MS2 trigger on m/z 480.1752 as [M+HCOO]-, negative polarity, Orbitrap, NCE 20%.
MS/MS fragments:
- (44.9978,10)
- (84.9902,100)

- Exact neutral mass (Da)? 435.1770
- Parent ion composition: C23H25F3N3O5-
- Annotate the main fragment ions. 84.9902 CF3O-
- Determine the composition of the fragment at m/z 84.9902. CF3O-
- what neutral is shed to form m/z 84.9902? C22H25N3O4
- Neutral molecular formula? C22H24F3N3O3
- Rings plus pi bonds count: 11
- Detected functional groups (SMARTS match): benzene ring; pyridine; imidazole; trifluoromethyl
- Proposed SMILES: Cc1cc(-c2ccc3nc(C4CCOCC4)n(CCOC(F)(F)F)c3c2)cn(C)c1=O
